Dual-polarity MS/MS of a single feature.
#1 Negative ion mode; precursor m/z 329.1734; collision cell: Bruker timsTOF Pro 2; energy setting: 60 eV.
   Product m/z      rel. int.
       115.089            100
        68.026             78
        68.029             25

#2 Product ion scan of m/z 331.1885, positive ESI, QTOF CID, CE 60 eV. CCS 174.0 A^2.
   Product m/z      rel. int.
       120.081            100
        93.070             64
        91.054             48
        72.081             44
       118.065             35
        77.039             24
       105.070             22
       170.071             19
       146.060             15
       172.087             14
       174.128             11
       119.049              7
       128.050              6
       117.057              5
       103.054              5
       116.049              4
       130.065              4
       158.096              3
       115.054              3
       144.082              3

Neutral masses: 330.1807 from 329.1734 as [M-H]-, 330.1812 from 331.1885 as [M+H]+.
1. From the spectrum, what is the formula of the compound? C16H22N6O2
2. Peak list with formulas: from the [M-H]- precursor, 115.089 C5H11N2O-, 68.026 C2H2N3-
3. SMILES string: n1cncn1Cc1ccccc1CNC(=O)C(NC(N)=O)C(C)C
4. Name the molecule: 2-(carbamoylamino)-3-methyl-N-({2-[(1H-1,2,4-triazol-1-yl)methyl]phenyl}methyl)butanamide
